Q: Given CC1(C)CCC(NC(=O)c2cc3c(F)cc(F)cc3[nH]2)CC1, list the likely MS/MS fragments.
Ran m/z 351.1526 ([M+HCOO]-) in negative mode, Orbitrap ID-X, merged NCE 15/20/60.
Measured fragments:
305.1458 100
152.0312 94
132.0250 3
